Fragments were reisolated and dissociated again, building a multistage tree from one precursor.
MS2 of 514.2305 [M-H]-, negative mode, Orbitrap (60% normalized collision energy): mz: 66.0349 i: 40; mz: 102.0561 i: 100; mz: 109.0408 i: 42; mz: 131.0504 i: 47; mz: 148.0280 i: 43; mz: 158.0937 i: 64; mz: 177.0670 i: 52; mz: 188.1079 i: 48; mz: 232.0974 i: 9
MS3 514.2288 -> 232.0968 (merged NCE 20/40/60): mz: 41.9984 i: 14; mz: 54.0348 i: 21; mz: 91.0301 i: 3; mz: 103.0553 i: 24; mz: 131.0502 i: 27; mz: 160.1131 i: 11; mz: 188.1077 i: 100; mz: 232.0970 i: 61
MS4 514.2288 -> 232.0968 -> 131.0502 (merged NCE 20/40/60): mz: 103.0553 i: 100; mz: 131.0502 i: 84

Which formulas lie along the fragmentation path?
C25H32N5O7- -(C12H18N4O4)-> C13H14NO3- -(C4H7NO2)-> C9H7O-
formula	C25H33N5O7
class	Organic acids and derivatives > Peptidomimetics > Hybrid peptides
name	Asterinin D
smiles	CCC(NC(=O)CC(NC(=O)C(CO)NC(=O)C(CC)NC(=O)c1ccc[nH]1)c1ccccc1)C(=O)O
